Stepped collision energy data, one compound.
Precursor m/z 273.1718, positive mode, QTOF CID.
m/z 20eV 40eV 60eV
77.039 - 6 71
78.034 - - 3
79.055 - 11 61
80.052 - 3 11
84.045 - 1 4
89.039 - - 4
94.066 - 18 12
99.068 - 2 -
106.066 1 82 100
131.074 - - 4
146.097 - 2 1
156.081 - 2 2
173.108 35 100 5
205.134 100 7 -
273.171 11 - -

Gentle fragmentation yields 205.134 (C12H17N2O+) as the main ion, while stronger fragmentation makes 106.066 (C7H8N+) the main ion.
Adduct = [M+H]+
Fragments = 205.134 C12H17N2O+, 173.108 C11H13N2+, 106.066 C7H8N+, 94.066 C6H8N+, 77.039 C6H5+
Formula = C15H20N4O
Smiles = COC1CC(c2ncc[nH]2)N(Cc2cccc(C)n2)C1
